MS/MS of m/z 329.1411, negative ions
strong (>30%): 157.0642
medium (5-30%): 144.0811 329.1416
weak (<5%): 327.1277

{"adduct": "[M-H]-", "formula": "C20H18N4O", "groups": "amide, benzene ring", "smiles": "Cc1nnc(-c2ccc(C(=O)N3CC4(CC4)c4ccccc43)cc2)[nH]1", "name": "1'-[4-(5-methyl-4H-1,2,4-triazol-3-yl)benzoyl]-1',2'-dihydrospiro[cyclopropane-1,3'-indole]", "instrument": "Bruker timsTOF Pro 2", "collision_energy": "40 eV", "ccs": "191.8"}
